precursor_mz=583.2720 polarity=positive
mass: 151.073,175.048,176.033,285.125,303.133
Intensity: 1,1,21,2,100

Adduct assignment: [2M+Na]+. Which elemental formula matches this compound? C14H20N2O4. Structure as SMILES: CCC(CC)(CNC(=O)c1cccn(C)c1=O)C(=O)O. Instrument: Bruker timsTOF Pro 2. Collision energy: 60 eV. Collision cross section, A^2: 285.0.
